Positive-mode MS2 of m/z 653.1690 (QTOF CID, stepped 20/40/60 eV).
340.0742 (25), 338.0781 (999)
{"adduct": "[2M+Na]+", "neutral_mass": "315.0887", "formula": "C15H14ClN5O"}
